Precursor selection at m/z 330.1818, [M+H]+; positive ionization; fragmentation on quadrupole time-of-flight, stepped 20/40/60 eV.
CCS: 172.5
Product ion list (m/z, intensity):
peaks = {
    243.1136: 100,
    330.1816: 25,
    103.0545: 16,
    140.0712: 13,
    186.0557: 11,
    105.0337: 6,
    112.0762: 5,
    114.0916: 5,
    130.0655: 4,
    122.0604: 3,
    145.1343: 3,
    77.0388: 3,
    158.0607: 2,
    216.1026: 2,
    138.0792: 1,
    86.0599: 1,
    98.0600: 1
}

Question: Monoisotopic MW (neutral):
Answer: 329.1739
Question: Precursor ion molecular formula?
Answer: C18H24N3O3+
Question: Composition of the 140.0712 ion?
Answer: C7H10NO2+
Question: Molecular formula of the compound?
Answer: C18H23N3O3
Question: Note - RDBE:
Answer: 9
Question: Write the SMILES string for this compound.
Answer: CN(CCN1CCOCC1)C(=O)Cc1coc(-c2ccccc2)n1
